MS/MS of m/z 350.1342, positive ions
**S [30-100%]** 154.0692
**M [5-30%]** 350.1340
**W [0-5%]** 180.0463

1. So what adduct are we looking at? [M+H]+
2. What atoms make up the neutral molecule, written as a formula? C17H20FN3O2S
3. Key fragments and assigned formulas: 180.0463 C9H7FNO2+
4. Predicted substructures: amide, benzene ring, thiazole, aryl fluoride
5. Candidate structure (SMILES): CC(CC)(NC(=O)CNC(=O)c1cccc(F)c1)c1nc(C)cs1
6. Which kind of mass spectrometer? Bruker timsTOF Pro 2
7. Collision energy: 20 eV
8. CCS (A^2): 177.7
